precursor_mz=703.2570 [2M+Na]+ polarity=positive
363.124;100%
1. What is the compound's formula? C18H17FN4O2
2. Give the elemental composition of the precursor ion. C36H34F2N8NaO4+
3. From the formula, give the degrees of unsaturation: 12
4. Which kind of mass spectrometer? Bruker timsTOF Pro 2
5. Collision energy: 20 eV
6. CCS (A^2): 261.0
